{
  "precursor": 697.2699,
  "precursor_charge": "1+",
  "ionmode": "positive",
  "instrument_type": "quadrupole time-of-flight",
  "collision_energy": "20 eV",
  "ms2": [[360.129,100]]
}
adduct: [2M+Na]+
formula: C15H15N9O
fragments: 360.129 C15H15N9NaO+
rdbe: 13
